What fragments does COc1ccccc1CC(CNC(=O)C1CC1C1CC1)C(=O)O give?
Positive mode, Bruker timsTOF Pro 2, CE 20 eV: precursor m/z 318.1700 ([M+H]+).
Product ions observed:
strong (>30%): 300.160 [C18H22NO3+] 192.103 [C11H14NO2+] 175.076 [C11H11O2+]
medium (5-30%): 318.170 [C18H24NO4+] 272.165 [C17H22NO2+] 210.113 [C11H16NO3+] 163.076 [C10H11O2+] 147.081 [C10H11O+] 138.092 [C8H12NO+] 126.092 [C7H12NO+] 121.066 [C8H9O+] 109.065 [C7H9O+] 81.071 [C6H9+]
weak (<5%): 135.081 [C9H11O+] 91.055 [C7H7+] 79.055 [C6H7+]
Ion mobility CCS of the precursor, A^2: 174.5
